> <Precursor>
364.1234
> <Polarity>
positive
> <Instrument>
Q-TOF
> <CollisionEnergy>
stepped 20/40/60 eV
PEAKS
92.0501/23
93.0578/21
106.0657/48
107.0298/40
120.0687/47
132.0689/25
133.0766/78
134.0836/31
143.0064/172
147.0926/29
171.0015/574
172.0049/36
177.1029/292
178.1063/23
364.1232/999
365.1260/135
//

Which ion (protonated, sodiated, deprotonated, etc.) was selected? [M+H]+. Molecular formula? C18H19ClFN3O2. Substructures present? amide, benzene ring, pyridine, morpholine, aryl fluoride, aryl chloride. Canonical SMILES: C1CN(c2cccc(CNC(=O)c3ccc(C)c(Cl)c3F)n2)CCO1. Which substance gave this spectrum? 3-chloro-2-fluoro-4-methyl-N-{[6-(morpholin-4-yl)pyridin-2-yl]methyl}benzamide.
